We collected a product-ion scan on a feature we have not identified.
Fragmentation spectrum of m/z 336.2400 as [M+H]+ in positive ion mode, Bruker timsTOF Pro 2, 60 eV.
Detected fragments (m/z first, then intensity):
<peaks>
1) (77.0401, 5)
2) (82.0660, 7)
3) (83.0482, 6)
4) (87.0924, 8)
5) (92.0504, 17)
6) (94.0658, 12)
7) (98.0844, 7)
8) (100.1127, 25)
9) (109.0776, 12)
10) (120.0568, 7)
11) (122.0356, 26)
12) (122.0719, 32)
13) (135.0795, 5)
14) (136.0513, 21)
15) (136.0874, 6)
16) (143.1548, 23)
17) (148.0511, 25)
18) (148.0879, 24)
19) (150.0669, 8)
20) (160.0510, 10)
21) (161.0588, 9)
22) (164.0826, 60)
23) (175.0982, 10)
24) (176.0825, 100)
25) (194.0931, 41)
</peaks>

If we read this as [M+H]+, the neutral should be 336.2400 - 1.0073 = 335.2327 Da.
Candidates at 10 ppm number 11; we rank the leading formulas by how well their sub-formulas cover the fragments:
C17H29N5O2 +1.8 ppm, 98%
C15H28F3N5 +9.1 ppm, 79%
C12H27F2N9 -9.0 ppm, 59%
Fragment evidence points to C17H29N5O2; deviation +1.8 ppm, 6 rings plus double bonds.
Explained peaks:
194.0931 C9H12N3O2+, loss of C8H18N2
176.0825 C9H10N3O+, loss of C8H20N2O
164.0826 C8H10N3O+, loss of C9H20N2O
122.0719 C6H8N3+, loss of C11H22N2O2
122.0356 C5H4N3O+, loss of C12H26N2O
Result: 1-[4-methyl-2-(propan-2-yl)piperazin-1-yl]-2-[5-(oxan-4-yl)-4H-1,2,4-triazol-3-yl]ethan-1-one | C17H29N5O2 | CC(C)C1CN(C)CCN1C(=O)Cc1nnc(C2CCOCC2)[nH]1
